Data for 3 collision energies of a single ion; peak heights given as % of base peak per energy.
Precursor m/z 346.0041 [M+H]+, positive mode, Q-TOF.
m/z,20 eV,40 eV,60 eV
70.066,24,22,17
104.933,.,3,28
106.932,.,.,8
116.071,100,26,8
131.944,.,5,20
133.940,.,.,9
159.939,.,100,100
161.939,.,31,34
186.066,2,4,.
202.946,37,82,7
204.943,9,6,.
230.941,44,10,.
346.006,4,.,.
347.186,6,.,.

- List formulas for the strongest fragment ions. 230.941 C6H4BrN2O3+, 202.946 C5H4BrN2O2+, 116.071 C5H10NO2+, 70.066 C4H8N+
- What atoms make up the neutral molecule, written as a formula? C11H12BrN3O5
- Structure, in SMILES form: C1CCC(C(=O)O)N1C(=O)Cn1cc(Br)c(=O)[nH]c1=O
